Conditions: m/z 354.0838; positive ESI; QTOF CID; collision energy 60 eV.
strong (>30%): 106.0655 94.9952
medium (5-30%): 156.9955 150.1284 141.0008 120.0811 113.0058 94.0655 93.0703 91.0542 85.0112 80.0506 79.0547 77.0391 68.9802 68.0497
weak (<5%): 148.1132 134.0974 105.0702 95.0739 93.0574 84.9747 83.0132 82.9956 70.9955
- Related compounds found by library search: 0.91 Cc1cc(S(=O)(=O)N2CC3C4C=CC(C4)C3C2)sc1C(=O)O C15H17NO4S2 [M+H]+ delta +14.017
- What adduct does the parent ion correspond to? [M+H]+
- Top-ranked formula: C16H19NO4S2
- Give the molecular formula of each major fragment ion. 113.0058 C5H5OS+, 94.9952 C5H3S+, 93.0703 C7H9+, 79.0547 C6H7+, 77.0391 C6H5+
- DBE: 8
- Give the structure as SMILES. Cc1cc(S(=O)(=O)N2CC3C4C=CC(CC4)C3C2)sc1C(=O)O
